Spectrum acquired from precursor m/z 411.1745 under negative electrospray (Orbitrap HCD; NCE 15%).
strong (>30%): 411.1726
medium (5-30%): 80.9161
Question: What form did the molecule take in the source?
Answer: [M+Cl]-
Question: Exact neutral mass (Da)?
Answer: 376.2050
Question: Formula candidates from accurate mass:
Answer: C22H29FO4 (+0.3 ppm), C20H31F3OS (+0.9 ppm), C12H27F3N6O4 (+1.4 ppm); 26 CHNOPSFCl formulas within 5 ppm
Question: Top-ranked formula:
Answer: C22H29FO4
